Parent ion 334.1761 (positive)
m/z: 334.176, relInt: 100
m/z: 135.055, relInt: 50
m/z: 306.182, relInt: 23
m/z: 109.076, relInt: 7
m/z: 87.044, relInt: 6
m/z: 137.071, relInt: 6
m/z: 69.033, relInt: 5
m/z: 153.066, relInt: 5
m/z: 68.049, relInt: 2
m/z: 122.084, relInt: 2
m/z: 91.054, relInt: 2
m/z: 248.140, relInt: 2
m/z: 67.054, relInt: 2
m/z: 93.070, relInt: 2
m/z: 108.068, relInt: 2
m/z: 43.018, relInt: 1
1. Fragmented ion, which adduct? [M+H]+
2. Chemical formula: C17H23N3O4
3. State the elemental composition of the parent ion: C17H24N3O4+
4. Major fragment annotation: 306.182 C16H24N3O3+, 135.055 C7H7N2O+, 109.076 C6H9N2+
5. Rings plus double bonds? 8
6. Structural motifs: carboxylic acid, amide, piperidine, imidazole
7. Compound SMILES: O=C(O)C1CCC(C2CCN(C(=O)c3cnc4n3CCC4)CC2)O1
8. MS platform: Orbitrap ID-X
9. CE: stepped or merged NCE 20/60
